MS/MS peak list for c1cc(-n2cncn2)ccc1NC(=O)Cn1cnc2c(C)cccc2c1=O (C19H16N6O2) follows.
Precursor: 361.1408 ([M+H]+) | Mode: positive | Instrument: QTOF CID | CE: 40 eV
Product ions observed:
high (over 30%): 143.0610 / 161.0718 / 173.0718. mid (5 to 30%): 144.0448 / 146.0732 / 201.0662. low (up to 5%): 116.0509.
Collision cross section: 195.1
